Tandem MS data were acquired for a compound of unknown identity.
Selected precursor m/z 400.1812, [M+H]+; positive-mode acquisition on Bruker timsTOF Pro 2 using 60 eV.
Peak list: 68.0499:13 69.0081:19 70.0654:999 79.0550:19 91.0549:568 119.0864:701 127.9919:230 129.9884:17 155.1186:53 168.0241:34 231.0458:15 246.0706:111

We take [M+H]+, so the intact neutral weighs 400.1812 - 1.0073 = 399.1739 Da.
Mass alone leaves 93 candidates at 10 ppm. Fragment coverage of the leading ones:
C18H30N3O3PS -1.6 ppm, 100%
C19H30ClN3O2S -2.0 ppm, 99%
C11H27FN9O2PS +2.3 ppm, 100%
C20H25N5O2S +2.6 ppm, 100%
Rather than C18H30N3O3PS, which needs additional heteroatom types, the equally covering C20H25N5O2S is selected (+2.6 ppm, RDBE 11).
Here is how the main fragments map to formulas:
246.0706 C12H12N3OS+, loss of C8H14N2O
155.1186 C8H15N2O+, loss of C12H11N3OS
127.9919 C3H2N3OS+, loss of C17H24N2O
119.0864 C9H11+, loss of C11H15N5O2S
70.0654 C4H8N+, loss of C16H18N4O2S; pyrrolinium (proline/pyrrolidine immonium)
Annotation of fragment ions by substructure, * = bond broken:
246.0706 *C(=O)Nc1nnc(C(C)(C)c2ccccc2)s1
155.1186 *N1CCCC1C(=O)NC1CC1
127.9919 *C(=O)Nc1nnc(*)s1
119.0864 *C(C)(C)c1ccccc1
Hence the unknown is CC(C)(c1ccccc1)c1nnc(NC(=O)N2CCCC2C(=O)NC2CC2)s1, corresponding to C20H25N5O2S.
